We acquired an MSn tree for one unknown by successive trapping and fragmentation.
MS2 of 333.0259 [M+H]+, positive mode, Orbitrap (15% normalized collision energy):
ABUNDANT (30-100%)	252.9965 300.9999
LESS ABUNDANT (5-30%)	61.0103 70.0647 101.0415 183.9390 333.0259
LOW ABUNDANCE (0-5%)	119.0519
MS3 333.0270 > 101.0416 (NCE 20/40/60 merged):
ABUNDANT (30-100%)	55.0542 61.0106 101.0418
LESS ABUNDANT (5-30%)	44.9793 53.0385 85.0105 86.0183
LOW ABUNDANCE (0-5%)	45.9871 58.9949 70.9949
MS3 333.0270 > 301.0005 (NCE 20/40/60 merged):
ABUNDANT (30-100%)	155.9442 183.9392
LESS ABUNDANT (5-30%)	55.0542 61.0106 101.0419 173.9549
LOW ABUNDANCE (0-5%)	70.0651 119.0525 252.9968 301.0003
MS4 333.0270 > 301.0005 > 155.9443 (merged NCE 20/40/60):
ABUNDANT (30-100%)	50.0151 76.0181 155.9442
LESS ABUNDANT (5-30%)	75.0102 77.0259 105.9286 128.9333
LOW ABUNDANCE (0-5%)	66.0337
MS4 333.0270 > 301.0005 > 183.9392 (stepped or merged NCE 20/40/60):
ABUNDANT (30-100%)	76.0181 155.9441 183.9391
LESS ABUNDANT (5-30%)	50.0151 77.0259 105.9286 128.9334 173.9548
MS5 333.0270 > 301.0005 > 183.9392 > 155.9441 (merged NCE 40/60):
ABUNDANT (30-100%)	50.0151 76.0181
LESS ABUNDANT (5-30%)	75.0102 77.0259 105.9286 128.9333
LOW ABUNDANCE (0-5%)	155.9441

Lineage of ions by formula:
C12H18BrN2O2S+ -(C7H9BrN2O2)-> C5H9S+
C12H18BrN2O2S+ -(CH4O)-> C11H14BrN2OS+ -(C6H11NOS)-> C5H3BrN+
C12H18BrN2O2S+ -(CH4O)-> C11H14BrN2OS+ -(C5H11NS)-> C6H3BrNO+ -(CO)-> C5H3BrN+
Determine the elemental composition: C12H17BrN2O2S
In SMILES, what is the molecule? C(=O)(NCC(CCSC)OC)c1cncc(Br)c1
